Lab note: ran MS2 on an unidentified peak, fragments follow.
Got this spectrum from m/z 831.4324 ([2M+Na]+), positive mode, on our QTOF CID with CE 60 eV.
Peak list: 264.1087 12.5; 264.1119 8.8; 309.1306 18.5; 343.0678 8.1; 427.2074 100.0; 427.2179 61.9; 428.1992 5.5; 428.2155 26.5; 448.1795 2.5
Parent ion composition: C48H56N8NaO4+
Peak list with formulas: 264.1119 C14H15N3NaO+
Molecular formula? C24H28N4O2
Enter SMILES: CC(C)c1ccc(Cn2nccc2NC(=O)C(=O)NC(C)(C)c2ccccc2)cc1
